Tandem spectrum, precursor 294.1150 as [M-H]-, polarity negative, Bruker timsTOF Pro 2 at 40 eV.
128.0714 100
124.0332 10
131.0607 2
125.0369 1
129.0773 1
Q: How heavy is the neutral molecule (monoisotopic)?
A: 295.1220
Q: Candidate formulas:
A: C15H18FNO4 (+1.0 ppm), C13H23F2NS2 (-5.8 ppm), C13H17F4NO2 (+9.3 ppm), C13H26ClNS2 (+9.3 ppm); 27 CHNOPSFCl formulas within 10 ppm
Q: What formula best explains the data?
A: C15H18FNO4
Q: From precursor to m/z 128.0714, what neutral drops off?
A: C9H7FO2
Q: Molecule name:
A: 1-[2-(3-fluoro-4-methoxyphenyl)acetyl]piperidine-3-carboxylic acid
Q: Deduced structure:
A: COc1ccc(CC(=O)N2CCCC(C(=O)O)C2)cc1F
